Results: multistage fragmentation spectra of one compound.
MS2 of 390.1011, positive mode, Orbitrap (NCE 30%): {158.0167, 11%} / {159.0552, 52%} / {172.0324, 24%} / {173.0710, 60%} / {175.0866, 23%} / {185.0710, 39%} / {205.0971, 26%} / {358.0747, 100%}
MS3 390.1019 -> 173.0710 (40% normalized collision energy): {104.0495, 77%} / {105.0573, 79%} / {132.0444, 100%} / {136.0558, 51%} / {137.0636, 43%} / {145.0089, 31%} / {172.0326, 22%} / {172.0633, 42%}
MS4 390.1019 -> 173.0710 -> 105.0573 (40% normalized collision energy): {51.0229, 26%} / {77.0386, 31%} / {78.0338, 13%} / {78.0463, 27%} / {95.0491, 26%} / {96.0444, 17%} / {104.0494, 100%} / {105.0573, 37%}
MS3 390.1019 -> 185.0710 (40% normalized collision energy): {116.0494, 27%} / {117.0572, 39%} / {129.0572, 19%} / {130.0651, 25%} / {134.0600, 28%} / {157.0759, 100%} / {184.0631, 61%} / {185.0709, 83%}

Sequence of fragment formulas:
C19H18ClFN3O3+ -(C9H9ClFNO2)-> C10H9N2O+ -(C3H2NO)-> C7H7N+
C19H18ClFN3O3+ -(C8H9ClFNO2)-> C11H9N2O+
Adduct	[M+H]+
Formula	C19H17ClFN3O3
Name	1-(3-chloro-4-fluorophenyl)-3-{[2-(methoxymethyl)-1,3-benzoxazol-5-yl]amino}pyrrolidin-2-one
Smiles	COCc1nc2cc(NC3CCN(c4ccc(F)c(Cl)c4)C3=O)ccc2o1
